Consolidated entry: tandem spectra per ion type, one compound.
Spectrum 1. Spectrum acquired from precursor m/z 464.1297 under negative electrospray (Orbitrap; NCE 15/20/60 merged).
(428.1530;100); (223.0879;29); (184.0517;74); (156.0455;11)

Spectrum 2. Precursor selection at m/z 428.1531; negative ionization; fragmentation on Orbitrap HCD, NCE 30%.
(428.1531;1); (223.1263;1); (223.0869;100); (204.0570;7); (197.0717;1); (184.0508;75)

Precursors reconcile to 429.1603 from 464.1297 as [M+Cl]-; 429.1604 from 428.1531 as [M-H]-.
Question: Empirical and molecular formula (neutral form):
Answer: C24H20FN5O2
Question: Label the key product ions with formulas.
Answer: from the [M-H]- precursor, 223.0869 C14H11N2O-; 204.0570 C13H6N3-; 184.0508 C10H6N3O-
Question: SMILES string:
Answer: CC(NC(=O)c1cn[nH]c1-c1ccccc1F)c1ccc(NC(=O)c2ccncc2)cc1
